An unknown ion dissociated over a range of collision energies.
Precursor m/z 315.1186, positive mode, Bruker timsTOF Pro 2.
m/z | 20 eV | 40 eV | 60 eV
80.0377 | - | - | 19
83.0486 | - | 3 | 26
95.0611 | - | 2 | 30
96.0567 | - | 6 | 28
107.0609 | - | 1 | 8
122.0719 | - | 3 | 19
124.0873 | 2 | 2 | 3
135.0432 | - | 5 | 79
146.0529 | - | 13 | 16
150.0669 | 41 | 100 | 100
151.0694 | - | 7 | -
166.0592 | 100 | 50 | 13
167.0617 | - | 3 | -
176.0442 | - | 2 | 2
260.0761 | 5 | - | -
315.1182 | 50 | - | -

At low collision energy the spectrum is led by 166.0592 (C5H7F3N3+); at high energy, 150.0669 (C7H8N3O+) takes over.
1. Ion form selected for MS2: [M+H]+
2. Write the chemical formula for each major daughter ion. 166.0592 C5H7F3N3+; 150.0669 C7H8N3O+; 146.0529 C5H6F2N3+
3. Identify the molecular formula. C12H13F3N6O
4. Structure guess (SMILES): CCc1ncc(NC(=O)Nc2ccn(CC(F)(F)F)n2)cn1
